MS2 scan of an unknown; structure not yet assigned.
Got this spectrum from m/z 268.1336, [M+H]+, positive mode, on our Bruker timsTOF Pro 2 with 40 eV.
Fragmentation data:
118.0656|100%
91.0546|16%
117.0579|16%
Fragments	118.0656 C8H8N+; 117.0579 C8H7N+; 91.0546 C7H7+
Diagnostic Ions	91.0546 = benzyl/tropylium
Formula	C17H17NO2
Rdbe	10
Groups	ester, benzene ring, pyridine
Smiles	CCc1ccc(C(=O)OC2CCc3cccnc32)cc1
